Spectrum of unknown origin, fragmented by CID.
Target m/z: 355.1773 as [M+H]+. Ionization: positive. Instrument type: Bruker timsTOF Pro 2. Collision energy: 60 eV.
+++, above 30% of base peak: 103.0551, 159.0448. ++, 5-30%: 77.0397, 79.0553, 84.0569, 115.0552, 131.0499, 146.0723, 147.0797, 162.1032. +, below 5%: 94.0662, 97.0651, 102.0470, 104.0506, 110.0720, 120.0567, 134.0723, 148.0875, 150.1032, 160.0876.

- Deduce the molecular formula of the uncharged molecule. C19H22N4O3
- Give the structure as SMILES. o1c(C(=O)NCC2CC(c3nncn3C)CC2O)c(C)c2ccccc12
